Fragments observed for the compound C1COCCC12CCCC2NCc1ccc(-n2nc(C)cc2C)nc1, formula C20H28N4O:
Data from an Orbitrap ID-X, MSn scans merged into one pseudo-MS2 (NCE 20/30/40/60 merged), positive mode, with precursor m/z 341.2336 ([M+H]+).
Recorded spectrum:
51.023,12 <C4H3+>
63.023,4 <C5H3+>
65.039,16 <C5H5+>
77.039,4 <C6H5+>
80.049,4 <C5H6N+>
89.039,15
90.046,9 <C7H6+>
91.054,17 <C7H7+>
113.039,5
115.054,22
117.057,27 <C8H7N+>
118.065,46 <C8H8N+>
119.060,4 <C7H7N2+>
135.092,10 <C8H11N2+>
141.057,27 <C10H7N+>
142.065,54 <C10H8N+>
143.073,100 <C10H9N+>
144.068,6 <C9H8N2+>
186.103,45 <C11H12N3+>
206.165,20
